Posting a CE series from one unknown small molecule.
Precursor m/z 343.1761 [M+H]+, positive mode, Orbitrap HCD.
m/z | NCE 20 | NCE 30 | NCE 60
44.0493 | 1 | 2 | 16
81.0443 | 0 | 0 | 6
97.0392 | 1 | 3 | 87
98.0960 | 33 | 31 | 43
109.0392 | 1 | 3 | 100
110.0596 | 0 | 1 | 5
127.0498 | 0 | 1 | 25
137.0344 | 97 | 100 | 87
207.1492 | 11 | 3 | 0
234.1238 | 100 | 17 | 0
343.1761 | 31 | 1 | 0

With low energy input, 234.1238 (C12H16N3O2+) is the prominent product ion; with high energy input, 109.0392 (C5H5N2O+) is.
1. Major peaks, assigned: 234.1238 C12H16N3O2+, 207.1492 C12H19N2O+, 137.0344 C6H5N2O2+, 109.0392 C5H5N2O+, 98.0960 C6H12N+, 97.0392 C4H5N2O+, 44.0493 C2H6N+
2. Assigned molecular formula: C18H22N4O3
3. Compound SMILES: Cc1cccc(OCC2CCCN(C(=O)Cn3ncccc3=O)C2)n1
